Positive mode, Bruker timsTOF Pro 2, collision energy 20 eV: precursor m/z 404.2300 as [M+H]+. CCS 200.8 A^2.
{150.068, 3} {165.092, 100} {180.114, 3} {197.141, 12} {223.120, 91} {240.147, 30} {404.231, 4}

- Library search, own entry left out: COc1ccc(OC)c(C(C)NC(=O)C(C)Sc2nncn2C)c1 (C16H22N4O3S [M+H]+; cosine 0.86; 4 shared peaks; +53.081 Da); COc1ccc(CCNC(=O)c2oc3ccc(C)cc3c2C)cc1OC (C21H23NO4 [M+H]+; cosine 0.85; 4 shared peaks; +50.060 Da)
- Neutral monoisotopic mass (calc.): 403.2220
- Candidate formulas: C16H36F2N3O2PS (-1.7 ppm), C20H29N5O4 (+1.9 ppm), C20H37NO3S2 (+3.1 ppm), C13H34N5O7P (+7.8 ppm); 63 CHNOPSFCl formulas within 10 ppm
- Write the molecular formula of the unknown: C20H29N5O4
- What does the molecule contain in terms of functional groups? methoxy; urea; benzene ring
- Molecular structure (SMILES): COc1ccc(OC)c(C(C)NC(=O)NCCCn2nc3n(c2=O)CCCC3)c1
